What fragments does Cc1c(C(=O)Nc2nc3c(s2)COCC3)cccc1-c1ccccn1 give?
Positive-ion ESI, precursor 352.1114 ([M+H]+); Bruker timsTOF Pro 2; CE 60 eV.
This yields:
141.0704 55
153.0584 27 C11H7N+
166.0663 61 C12H8N+
167.0741 999 C12H9N+
196.0769 148 C13H10NO+
CCS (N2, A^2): 190.5
